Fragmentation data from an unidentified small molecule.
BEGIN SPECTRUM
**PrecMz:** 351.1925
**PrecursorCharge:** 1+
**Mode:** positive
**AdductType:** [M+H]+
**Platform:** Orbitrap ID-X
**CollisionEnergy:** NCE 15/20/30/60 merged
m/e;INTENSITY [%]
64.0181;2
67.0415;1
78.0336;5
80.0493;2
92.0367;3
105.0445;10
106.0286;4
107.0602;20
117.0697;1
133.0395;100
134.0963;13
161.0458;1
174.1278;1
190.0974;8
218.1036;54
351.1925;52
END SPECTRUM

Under [M+H]+, neutral M equals 351.1925 - 1.0073 = 350.1852 Da.
22 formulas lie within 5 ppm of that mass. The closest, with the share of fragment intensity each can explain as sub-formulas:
C19H22N6O -0.8 ppm, 100%
C18H26N2O5 +3.0 ppm, 72%
C16H23FN6O2 -4.1 ppm, 100%
Parsimony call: C19H22N6O (-0.8 ppm, RDBE 12) beats C16H23FN6O2, which covers the fragments equally but needs more heteroatom kinds.
Peak-by-peak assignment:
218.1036 C10H12N5O+, loss of C9H11N
134.0963 C9H12N+, loss of C10H11N5O
107.0602 C6H7N2+, loss of C13H16N4O
92.0367 C5H4N2+, loss of C14H19N4O
Fragment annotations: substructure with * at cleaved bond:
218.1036 *C(C)CNC(=O)c1cnc2c(c1)nnn2C
134.0963 *N1CCc2ccccc2C1
Annotation: CC(CNC(=O)c1cnc2c(c1)nnn2C)N1CCc2ccccc2C1, C19H22N6O
